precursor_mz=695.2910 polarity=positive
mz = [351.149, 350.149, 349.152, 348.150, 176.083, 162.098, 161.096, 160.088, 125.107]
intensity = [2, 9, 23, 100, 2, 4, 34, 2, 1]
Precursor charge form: [2M+H]+. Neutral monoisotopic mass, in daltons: 347.1416. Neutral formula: C16H21N5O2S. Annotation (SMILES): Cc1nc2cc(NS(=O)(=O)c3cn(CC(C)C)cn3)ccc2n1C. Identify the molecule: N-(1,2-dimethyl-1H-1,3-benzodiazol-5-yl)-1-(2-methylpropyl)-1H-imidazole-4-sulfonamide. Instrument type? Bruker timsTOF Pro 2. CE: 20/40/60 eV combined. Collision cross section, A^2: 253.5.
